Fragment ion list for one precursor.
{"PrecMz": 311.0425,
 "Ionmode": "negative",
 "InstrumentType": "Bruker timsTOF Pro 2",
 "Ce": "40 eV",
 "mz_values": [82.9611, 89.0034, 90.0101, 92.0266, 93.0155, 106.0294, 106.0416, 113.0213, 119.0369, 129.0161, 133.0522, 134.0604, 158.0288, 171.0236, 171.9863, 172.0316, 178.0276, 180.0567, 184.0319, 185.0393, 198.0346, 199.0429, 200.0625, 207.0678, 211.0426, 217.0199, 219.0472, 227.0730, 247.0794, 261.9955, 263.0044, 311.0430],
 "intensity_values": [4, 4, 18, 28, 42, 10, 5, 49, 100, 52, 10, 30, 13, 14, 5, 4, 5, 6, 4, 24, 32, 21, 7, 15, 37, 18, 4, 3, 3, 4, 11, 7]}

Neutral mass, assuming [M-H]-: 311.0425 + 1.0073 = 312.0498 Da.
formula_candidates=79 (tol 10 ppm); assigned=C12H10F2N4O2S; error=+1.7 ppm; rdbe=9
Explained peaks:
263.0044 C10H4FN4O2S-, loss of C2H5F
261.9955 C10H3FN4O2S-, loss of C2H6F
133.0522 C6H5N4-, loss of C6H4F2O2S
113.0213 C6H3F2-, loss of C6H6N4O2S
106.0416 C5H4N3-, loss of C7H5F2NO2S
90.0101 C4N3-, loss of C8H9F2NO2S
Candidate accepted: CCn1ncc(C#N)c1NS(=O)(=O)c1c(F)cccc1F, C12H10F2N4O2S.
Isomeric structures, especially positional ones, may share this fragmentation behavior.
